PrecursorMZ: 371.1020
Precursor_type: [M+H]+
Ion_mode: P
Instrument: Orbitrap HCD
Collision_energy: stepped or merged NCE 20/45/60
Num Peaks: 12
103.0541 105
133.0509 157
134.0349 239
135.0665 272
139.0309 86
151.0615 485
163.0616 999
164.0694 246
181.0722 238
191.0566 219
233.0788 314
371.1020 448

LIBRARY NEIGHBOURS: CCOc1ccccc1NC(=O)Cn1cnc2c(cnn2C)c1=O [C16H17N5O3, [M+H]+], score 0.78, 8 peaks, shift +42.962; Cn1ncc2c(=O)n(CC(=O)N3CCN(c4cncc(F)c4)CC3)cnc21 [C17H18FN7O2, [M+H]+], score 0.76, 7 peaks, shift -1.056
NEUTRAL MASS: 370.0945
FORMULA: C17H15ClN6O2
SMILES: Cn1cnc2ncn(Cc3nc(CCc4ccc(Cl)cc4)no3)c(=O)c21
